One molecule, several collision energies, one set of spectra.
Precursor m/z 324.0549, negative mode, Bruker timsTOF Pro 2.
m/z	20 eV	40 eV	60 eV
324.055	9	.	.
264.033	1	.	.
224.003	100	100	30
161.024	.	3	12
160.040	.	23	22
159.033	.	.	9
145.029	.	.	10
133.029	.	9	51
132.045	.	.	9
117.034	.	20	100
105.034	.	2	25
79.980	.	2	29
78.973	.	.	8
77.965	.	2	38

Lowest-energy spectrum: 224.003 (C9H6NO4S-) on top. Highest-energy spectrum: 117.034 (C8H5O-) on top.
{"adduct": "[M-H]-", "fragments": "224.003 C9H6NO4S-, 145.029 C9H5O2-, 117.034 C8H5O-, 79.980 H2NO2S-, 77.965 NO2S-", "formula": "C14H15NO6S", "smiles": "CC(C)(CC(=O)O)NS(=O)(=O)c1ccc2oc(=O)ccc2c1"}
